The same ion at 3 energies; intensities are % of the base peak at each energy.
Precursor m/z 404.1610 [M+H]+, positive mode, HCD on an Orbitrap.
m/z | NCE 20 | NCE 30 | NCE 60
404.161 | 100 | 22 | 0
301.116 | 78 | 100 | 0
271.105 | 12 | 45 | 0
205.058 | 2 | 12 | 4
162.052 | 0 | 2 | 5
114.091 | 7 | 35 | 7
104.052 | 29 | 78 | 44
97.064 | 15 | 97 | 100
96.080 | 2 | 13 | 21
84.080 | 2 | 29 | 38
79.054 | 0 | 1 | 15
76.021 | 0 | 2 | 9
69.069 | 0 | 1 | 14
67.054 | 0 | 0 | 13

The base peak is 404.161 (C18H25F3N3O2S+) when the collision energy is low and 97.064 (C6H9O+) when it is high.
Question: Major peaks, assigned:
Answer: 301.116 C14H16F3N2O2+; 271.105 C13H14F3N2O+; 205.058 C8H8F3N2O+; 114.091 C6H12NO+; 104.052 C4H10NS+; 97.064 C6H9O+; 96.080 C6H10N+; 84.080 C5H10N+
Question: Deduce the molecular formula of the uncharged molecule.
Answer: C18H24F3N3O2S
Question: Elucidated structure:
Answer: O=C(NCC1(N2CCSCC2)CCOCC1)Nc1cccc(C(F)(F)F)c1
